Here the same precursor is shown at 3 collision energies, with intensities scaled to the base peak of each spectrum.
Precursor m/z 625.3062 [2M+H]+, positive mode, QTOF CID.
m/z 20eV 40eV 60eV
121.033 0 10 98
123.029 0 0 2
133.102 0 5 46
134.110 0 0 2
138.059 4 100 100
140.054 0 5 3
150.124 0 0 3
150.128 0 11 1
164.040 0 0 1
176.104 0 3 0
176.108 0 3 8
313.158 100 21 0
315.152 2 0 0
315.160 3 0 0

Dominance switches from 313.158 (C15H25N2O3S+) to 138.059 (C4H12NO2S+) across the collision energy range.
Fragments	313.158 C15H25N2O3S+, 150.128 C10H16N+, 138.059 C4H12NO2S+, 133.102 C10H13+, 121.033 C4H9O2S+
Formula	C15H24N2O3S
Smiles	Cc1cc(C)cc(CCNC(=O)NCCCS(C)(=O)=O)c1
